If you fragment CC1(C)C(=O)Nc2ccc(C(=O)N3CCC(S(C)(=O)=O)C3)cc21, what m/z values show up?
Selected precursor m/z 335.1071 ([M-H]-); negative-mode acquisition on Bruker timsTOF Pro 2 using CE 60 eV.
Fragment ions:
major (> 30 %): m/z 159.0690 [C10H9NO-] 215.0828 [C12H11N2O2-] 240.0905 [C14H12N2O2-] 255.1143 [C15H15N2O2-]
moderate (5–30 %): m/z 144.0449 [C9H6NO-] 185.0719 [C11H9N2O-] 199.0510 [C11H7N2O2-] 200.0593 [C11H8N2O2-] 239.0822 [C14H11N2O2-]
minor (≤ 5 %): m/z 78.9861 [CH3O2S-]
Collision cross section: 184.8
